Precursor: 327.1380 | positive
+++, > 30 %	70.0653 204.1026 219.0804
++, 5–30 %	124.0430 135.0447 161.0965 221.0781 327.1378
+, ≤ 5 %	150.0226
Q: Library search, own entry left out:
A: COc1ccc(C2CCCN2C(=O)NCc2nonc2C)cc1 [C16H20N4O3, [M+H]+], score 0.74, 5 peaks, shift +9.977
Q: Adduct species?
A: [M+H]+
Q: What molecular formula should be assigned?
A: C15H22N2O4S
Q: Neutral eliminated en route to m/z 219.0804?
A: C7H8O
Q: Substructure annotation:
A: sulfone, methoxy, urea, benzene ring, pyrrolidine
Q: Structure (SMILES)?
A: COc1ccc(C2CCCN2C(=O)NCCS(C)(=O)=O)cc1
Q: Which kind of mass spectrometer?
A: Bruker timsTOF Pro 2
Q: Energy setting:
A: 20 eV
Q: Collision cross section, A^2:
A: 171.3
